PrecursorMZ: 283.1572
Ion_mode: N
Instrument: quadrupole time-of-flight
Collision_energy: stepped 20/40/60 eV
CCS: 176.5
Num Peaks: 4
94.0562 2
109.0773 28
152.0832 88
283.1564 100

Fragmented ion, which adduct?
[M-H]-
Which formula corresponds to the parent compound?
C16H20N4O
Proposed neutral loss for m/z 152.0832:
C9H9N
Translate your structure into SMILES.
CC(C)c1nc(C(=O)NC2Cc3ccccc3C2N)c[nH]1
